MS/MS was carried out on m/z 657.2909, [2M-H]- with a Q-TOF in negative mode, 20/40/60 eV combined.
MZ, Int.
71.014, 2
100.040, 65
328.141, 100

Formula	C16H19N5O3
Fragments	328.141 C16H18N5O3-; 100.040 C4H6NO2-
Smiles	Cc1cc(C)n(-c2ccc(CNC(=O)N3CC(C(=O)O)C3)cn2)n1
